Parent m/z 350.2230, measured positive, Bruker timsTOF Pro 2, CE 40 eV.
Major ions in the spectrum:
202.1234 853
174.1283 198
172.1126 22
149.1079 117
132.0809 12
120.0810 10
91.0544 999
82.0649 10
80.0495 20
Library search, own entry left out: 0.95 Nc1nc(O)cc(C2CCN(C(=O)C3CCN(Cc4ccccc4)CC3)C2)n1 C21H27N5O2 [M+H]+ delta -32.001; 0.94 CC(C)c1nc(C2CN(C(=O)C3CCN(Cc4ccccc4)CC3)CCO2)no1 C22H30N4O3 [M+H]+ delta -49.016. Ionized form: [M+H]+. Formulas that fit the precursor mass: C22H27N3O (+0.9 ppm), C12H25F2N9O (+2.0 ppm), C16H29F2N3O3 (-5.7 ppm), C17H33FNO3P (-7.1 ppm), C19H31N3OS (-8.8 ppm); 20 CHNOPSFCl formulas within 10 ppm. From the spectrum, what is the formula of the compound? C22H27N3O. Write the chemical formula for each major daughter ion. 202.1234 C13H16NO+; 174.1283 C12H16N+; 149.1079 C9H13N2+; 91.0544 C7H7+. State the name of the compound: 2-[1-(1-benzylpiperidine-4-carbonyl)pyrrolidin-2-yl]pyridine. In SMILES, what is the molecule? O=C(C1CCN(Cc2ccccc2)CC1)N1CCCC1c1ccccn1.
